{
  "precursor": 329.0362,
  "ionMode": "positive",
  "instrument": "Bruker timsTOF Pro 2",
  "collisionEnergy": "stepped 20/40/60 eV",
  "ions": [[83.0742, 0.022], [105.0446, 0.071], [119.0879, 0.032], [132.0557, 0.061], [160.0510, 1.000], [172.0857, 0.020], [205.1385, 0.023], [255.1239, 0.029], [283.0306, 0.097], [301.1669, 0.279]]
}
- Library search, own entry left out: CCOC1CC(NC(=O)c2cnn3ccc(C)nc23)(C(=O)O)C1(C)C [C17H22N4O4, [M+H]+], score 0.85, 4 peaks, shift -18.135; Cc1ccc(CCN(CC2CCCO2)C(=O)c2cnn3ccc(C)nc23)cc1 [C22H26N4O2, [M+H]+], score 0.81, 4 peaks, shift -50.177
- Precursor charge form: [M+H]+
- What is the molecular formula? C13H13ClN2O4S
- Fragment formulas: 283.0306 C12H12ClN2O2S+
- Give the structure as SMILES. CC1(C)CN(S(=O)(=O)c2ccc(Cl)cc2C#N)C1C(=O)O
- What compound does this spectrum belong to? 1-(4-chloro-2-cyanobenzenesulfonyl)-3,3-dimethylazetidine-2-carboxylic acid
